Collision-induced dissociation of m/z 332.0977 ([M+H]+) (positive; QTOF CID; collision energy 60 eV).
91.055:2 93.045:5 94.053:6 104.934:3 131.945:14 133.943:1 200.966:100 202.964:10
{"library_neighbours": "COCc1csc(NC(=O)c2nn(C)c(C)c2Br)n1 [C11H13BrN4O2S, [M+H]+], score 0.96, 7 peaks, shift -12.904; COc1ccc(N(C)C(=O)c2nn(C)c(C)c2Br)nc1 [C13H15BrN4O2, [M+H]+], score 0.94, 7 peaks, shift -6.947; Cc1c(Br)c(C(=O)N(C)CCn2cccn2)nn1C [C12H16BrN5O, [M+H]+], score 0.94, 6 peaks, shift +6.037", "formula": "C13H22BrN3O2", "precursor_ion": "C13H23BrN3O2+", "fragments": "200.966 C6H6BrN2O+; 94.053 C5H6N2+; 93.045 C5H5N2+", "rdbe": "4", "smiles": "Cc1c(Br)c(C(=O)NC(C)(C)C(C)(C)CO)nn1C"}
